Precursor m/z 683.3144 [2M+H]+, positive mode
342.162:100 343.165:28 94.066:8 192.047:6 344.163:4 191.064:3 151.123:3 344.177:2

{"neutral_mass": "341.1540", "formula": "C19H20FN3O2", "smiles": "CC(C)N(Cc1cccnc1)C(=O)c1cc2c(cc1F)NC(=O)CC2", "instrument": "Bruker timsTOF Pro 2", "collision_energy": "20/40/60 eV combined", "ccs": "259.4"}
